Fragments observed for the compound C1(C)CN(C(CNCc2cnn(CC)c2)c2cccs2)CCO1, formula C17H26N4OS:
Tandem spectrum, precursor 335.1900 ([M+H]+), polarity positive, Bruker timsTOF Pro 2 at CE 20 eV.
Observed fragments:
81.0448=0.02,97.0109=0.87,102.0918=0.05,109.0765=0.65,150.1029=0.12,205.0800=0.04,210.0951=0.04,217.0798=0.02,234.1067=1.00,236.1022=0.07,335.1901=0.05
Ion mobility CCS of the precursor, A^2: 175.1
